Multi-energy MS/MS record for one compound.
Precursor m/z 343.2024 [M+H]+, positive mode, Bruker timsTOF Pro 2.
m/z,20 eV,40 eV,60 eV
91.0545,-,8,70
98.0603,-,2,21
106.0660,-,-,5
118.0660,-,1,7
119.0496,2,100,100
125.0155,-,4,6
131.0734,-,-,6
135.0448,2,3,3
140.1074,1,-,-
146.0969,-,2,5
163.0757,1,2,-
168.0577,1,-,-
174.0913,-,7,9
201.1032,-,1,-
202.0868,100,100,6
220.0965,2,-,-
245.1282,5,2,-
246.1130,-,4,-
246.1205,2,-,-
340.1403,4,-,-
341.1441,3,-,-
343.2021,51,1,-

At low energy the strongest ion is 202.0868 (C12H12NO2+), but at high energy 119.0496 (C8H7O+) outgrows it.
FRAGMENTS: 202.0868 C12H12NO2+, 119.0496 C8H7O+, 98.0603 C5H8NO+, 91.0545 C7H7+
FORMULA: C20H26N2O3
SMILES: C1CCC(=O)N1Cc1cccc(C(=O)N2CCOC3CCCCC32)c1
